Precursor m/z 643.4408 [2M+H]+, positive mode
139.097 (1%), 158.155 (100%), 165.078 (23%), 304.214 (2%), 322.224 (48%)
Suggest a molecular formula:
C16H27N5O2
Main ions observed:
322.224 C16H28N5O2+, 165.078 C7H9N4O+, 158.155 C9H20NO+
Inferred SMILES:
CC(O)CN(C(=O)NCc1nnc2n1CCC2)C1CCCCC1
MS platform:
Bruker timsTOF Pro 2
Collision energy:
40 eV
Collision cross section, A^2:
241.8
